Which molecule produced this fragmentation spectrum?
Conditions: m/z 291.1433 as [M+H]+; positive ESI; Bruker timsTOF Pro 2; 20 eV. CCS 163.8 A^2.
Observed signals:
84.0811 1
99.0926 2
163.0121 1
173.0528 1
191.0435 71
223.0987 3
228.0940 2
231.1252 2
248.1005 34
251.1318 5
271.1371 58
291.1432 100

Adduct [M+H]+ -> M = 291.1433 - 1.0073 = 290.1360 Da
Taking C12H17F3N4O from the 21 candidates at 10 ppm (+2.0 ppm error, RDBE 5).
Diagnostic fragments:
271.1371 C12H17F2N4O+, loss of hydrogen fluoride (FH)
251.1318 C12H16FN4O+, loss of F2H2
248.1005 C10H13F3N3O+, loss of C2H5N
191.0435 C7H6F3N2O+, loss of C5H12N2
Cleavage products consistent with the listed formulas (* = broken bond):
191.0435 *C(=O)c1cnn(CC)c1C(F)(F)F
Identified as CCn1ncc(C(=O)N2CCCNCC2)c1C(F)(F)F (molecular formula C12H17F3N4O).
